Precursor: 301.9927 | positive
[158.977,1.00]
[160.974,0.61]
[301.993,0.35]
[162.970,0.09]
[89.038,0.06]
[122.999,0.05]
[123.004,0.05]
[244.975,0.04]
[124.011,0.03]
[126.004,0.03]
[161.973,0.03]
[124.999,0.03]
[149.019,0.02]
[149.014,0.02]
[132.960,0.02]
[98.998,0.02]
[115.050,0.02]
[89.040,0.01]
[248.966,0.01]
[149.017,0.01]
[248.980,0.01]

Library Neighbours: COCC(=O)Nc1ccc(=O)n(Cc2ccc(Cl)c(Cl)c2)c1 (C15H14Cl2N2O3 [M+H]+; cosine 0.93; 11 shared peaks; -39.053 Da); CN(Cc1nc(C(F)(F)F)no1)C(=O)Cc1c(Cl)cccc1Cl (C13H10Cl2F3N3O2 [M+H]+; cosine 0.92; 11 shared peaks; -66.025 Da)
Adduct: [M+H]+
Formula: C11H9Cl2N3OS
Fragments: 122.999 C7H4Cl+, 89.038 C7H5+
Name: N-[(3,4-dichlorophenyl)methyl]-N-methyl-1,2,3-thiadiazole-5-carboxamide
Smiles: CN(Cc1ccc(Cl)c(Cl)c1)C(=O)c1cnns1
Instrument: Bruker timsTOF Pro 2
Collision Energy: stepped 20/40/60 eV
Ccs: 167.3
